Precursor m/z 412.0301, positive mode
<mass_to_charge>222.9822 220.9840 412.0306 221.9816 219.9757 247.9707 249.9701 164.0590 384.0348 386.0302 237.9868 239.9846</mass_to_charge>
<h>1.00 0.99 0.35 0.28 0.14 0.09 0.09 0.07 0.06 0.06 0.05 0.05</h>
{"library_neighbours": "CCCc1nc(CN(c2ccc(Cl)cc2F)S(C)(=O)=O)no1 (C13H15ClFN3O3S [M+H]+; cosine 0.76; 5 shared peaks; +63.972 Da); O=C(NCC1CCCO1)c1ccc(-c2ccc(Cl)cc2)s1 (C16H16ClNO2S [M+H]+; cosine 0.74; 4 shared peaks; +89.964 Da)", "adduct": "[M+H]+", "neutral_mass": "411.0219", "formula": "C19H14BrN3O3", "groups": "amide; benzene ring; pyridine; aryl bromide", "smiles": "Cc1cc(C(=O)Nc2ccc3c(c2)oc(=O)n3C)c2cc(Br)ccc2n1", "instrument": "Bruker timsTOF Pro 2", "collision_energy": "40 eV", "ccs": "197.5"}
